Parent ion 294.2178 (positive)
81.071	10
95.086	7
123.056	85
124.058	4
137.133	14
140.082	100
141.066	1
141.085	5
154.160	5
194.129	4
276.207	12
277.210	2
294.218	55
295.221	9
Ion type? [M+H]+. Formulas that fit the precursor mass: C16H27N3O2 (+0.7 ppm), C11H28ClN7 (+3.6 ppm), C14H26F3N3 (+9.0 ppm); 9 CHNOPSFCl formulas within 10 ppm. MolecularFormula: C16H27N3O2. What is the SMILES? Cc1[nH]nc(C(=O)NC(C(C)C)C2(CO)CCCC2)c1C. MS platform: Bruker timsTOF Pro 2. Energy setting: 20 eV. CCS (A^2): 169.9.
